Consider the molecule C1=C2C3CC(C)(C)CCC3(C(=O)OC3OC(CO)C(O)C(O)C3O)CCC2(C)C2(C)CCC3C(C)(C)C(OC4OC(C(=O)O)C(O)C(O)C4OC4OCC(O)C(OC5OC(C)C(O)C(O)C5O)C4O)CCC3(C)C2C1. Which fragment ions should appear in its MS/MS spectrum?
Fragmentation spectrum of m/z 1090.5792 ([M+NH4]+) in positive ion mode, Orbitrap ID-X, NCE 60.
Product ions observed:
dominant (30-100%): 81.070 [C6H9+], 85.028 [C4H5O2+], 91.054, 93.070, 95.085, 105.070, 107.085, 109.101, 119.085, 121.101, 133.101, 135.117, 149.131, 189.164, 201.164, 203.180, 215.181
intermediate (5-30%): 67.054 [C5H7+], 69.070 [C5H9+], 123.117
